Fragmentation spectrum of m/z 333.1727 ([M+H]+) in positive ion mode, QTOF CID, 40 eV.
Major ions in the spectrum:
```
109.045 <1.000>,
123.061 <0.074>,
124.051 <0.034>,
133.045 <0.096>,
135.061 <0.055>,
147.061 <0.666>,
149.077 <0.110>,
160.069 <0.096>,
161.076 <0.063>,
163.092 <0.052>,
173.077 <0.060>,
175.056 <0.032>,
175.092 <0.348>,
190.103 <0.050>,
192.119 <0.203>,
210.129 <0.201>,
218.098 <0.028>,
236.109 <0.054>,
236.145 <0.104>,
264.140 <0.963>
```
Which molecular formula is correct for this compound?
C17H21FN4O2
Annotation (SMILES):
O=C(CCn1cncn1)N1CCC(CO)(Cc2ccc(F)cc2)C1
